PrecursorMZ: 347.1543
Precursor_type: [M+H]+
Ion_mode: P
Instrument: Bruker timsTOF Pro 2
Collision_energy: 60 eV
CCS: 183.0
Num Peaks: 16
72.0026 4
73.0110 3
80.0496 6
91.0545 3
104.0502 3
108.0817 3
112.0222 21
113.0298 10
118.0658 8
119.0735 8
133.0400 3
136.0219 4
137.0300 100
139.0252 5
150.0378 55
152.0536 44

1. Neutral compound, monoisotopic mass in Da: 346.1463
2. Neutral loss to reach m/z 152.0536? C9H13N3O2
3. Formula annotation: C17H22N4O2S
4. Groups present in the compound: urea; pyridine; thiazole
5. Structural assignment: CCOc1cc(CNC(=O)NC(c2nc(C)cs2)C2CC2)ccn1
